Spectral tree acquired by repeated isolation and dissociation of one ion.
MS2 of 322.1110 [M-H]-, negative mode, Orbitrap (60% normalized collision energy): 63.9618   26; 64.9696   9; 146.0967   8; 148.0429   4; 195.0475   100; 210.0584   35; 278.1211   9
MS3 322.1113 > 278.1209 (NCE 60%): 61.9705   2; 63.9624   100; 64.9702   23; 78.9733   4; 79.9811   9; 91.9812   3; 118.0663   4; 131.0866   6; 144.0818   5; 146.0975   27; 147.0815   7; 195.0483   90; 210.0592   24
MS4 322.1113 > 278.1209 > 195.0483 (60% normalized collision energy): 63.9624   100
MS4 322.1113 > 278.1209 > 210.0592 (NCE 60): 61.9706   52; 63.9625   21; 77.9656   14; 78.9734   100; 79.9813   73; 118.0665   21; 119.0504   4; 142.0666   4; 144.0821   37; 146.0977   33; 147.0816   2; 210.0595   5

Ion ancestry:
C16H20NO4S- -(CO2)-> C15H20NO2S- -(C5H9N)-> C10H11O2S-
C16H20NO4S- -(CO2)-> C15H20NO2S- -(C5H8)-> C10H12NO2S-
{"formula": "C16H21NO4S", "smiles": "O=C(O)C1CCN(S(=O)(=O)c2ccc3c(c2)CCCC3)CC1"}
